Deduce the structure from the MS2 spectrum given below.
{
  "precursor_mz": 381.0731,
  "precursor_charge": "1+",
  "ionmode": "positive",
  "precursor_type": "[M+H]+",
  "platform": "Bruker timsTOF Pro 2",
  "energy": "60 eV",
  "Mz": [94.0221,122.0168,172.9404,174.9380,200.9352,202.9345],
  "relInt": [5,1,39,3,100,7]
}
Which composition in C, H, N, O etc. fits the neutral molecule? C16H18BrFN4O. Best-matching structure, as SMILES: CC(C)Cc1nnc2n1CCN(C(=O)c1ccc(Br)cc1F)C2. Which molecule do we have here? 7-(4-bromo-2-fluorobenzoyl)-3-(2-methylpropyl)-5H,6H,7H,8H-[1,2,4]triazolo[4,3-a]pyrazine.
